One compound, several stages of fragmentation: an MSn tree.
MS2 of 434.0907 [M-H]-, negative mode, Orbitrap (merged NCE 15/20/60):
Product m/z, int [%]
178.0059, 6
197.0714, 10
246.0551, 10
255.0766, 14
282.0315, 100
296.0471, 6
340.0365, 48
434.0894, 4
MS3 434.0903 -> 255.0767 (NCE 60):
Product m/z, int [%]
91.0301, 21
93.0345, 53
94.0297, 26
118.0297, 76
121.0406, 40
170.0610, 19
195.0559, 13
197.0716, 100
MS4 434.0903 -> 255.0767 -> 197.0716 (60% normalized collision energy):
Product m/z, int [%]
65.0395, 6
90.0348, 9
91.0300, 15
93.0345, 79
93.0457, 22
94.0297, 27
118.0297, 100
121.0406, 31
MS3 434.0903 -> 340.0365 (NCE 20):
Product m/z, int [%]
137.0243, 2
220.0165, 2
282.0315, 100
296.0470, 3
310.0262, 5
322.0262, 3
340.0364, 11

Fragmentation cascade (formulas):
C23H17ClN3O4- -(C9H6ClNO)-> C14H11N2O3- -(C2H2O2)-> C12H9N2O-
Which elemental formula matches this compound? C23H18ClN3O4. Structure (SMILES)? c1cccc(OCC(=O)O)c1C(Nc1ccccn1)c1cc(Cl)c2cccnc2c1O. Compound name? Mcl1-IN-1.
